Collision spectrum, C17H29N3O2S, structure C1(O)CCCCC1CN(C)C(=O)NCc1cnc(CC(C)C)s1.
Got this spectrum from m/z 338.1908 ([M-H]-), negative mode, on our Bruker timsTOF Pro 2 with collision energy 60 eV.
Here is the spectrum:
strong (>30%): 97.0675 111.9870
medium (5-30%): 95.0501 107.0511 140.0552 140.1084
weak (<5%): 172.0498
Ion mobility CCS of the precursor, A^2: 190.5
